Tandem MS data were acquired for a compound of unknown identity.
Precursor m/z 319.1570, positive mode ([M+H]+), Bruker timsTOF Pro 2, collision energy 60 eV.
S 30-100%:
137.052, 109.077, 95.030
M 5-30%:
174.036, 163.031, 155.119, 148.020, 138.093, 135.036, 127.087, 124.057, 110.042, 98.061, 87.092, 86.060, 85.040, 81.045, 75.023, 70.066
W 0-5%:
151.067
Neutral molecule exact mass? 318.1492. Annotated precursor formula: C16H20FN4O2+. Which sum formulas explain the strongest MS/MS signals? 155.119 C8H15N2O+, 137.052 C7H6FN2+, 127.087 C6H11N2O+, 95.030 C6H4F+, 70.066 C4H8N+. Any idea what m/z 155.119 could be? C8H15N2O+. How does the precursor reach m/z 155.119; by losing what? C8H5FN2O. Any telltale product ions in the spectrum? 70.066 = pyrrolinium (proline/pyrrolidine immonium). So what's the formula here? C16H19FN4O2. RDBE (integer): 9. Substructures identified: amide, primary amine, benzene ring, pyrrolidine, aryl fluoride. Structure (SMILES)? NC1CCN(C(=O)CCCc2nc(-c3ccc(F)cc3)no2)C1.
